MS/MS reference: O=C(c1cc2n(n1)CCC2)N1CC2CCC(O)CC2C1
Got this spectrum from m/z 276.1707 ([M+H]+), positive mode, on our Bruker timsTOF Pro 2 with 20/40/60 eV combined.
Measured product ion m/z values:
{77.039, 7} [C6H5+];
{135.056, 100} [C7H7N2O+];
{258.161, 10} [C15H20N3O+];
{276.171, 59} [C15H22N3O2+]
